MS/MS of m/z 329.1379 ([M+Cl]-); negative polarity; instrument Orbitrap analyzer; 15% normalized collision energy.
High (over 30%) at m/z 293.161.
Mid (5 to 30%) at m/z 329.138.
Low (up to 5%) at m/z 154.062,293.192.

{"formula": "C14H22N4O3", "smiles": "COC(=O)c1cc(NC(=O)NCC2(C(C)C)CC2)n(C)n1"}
